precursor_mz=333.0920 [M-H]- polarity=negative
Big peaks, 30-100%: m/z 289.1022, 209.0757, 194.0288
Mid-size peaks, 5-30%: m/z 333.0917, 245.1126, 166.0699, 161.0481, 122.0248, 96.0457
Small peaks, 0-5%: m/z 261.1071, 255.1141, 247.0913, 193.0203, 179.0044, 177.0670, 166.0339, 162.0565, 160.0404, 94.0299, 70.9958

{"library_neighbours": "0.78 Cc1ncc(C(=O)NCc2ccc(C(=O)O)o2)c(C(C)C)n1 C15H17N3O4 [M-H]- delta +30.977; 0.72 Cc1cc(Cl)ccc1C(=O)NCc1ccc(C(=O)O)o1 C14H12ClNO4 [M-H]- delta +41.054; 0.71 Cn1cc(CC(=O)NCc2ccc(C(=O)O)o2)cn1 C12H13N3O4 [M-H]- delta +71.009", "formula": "C16H18N2O4S", "fragments": "289.1022 C15H17N2O2S-, 245.1126 C14H17N2S-, 209.0757 C10H13N2OS-, 166.0699 C9H12NS-, 166.0339 C8H8NOS-, 122.0248 C6H4NO2-, 96.0457 C5H6NO-", "smiles": "Cc1nc(C2CCCC2)sc1C(=O)NCc1ccc(C(=O)O)o1", "name": "5-{[(2-cyclopentyl-4-methyl-1,3-thiazol-5-yl)formamido]methyl}furan-2-carboxylic acid", "instrument": "Bruker timsTOF Pro 2", "collision_energy": "stepped 20/40/60 eV", "ccs": "193.3"}
